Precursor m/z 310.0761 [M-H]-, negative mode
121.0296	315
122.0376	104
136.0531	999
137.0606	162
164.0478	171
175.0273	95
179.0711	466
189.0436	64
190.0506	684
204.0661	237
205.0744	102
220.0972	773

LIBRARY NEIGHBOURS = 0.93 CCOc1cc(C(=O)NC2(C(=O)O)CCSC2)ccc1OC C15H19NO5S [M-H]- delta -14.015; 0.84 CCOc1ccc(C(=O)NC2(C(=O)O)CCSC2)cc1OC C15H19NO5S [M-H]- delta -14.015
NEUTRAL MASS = 311.0827
CANDIDATE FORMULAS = C14H17NO5S (+2.0 ppm), C9H12F3N5O4 (-2.4 ppm), C9H15ClF5N3O (+3.2 ppm), C8H17ClF3N3O4 (-8.3 ppm); 52 CHNOPSFCl formulas within 10 ppm
FORMULA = C14H17NO5S
SMILES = C1CC(NC(=O)c2ccc(OC)c(OC)c2)(C(=O)O)CS1
INSTRUMENT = Bruker timsTOF Pro 2
COLLISION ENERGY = 40 eV
CCS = 177.7
